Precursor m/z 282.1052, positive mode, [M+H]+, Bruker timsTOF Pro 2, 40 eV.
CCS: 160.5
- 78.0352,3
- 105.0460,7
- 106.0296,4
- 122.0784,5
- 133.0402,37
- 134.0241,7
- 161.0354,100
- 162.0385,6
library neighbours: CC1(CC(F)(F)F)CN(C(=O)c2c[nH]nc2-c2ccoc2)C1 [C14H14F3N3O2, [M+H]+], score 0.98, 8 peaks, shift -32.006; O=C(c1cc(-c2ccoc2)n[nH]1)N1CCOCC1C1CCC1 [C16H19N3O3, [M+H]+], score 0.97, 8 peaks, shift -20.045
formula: C13H13F2N3O2
fragments: 161.0354 C8H5N2O2+, 133.0402 C7H5N2O+, 122.0784 C5H10F2N+
rdbe: 8
smiles: O=C(c1cc(-c2ccoc2)n[nH]1)N1CC(CC(F)F)C1
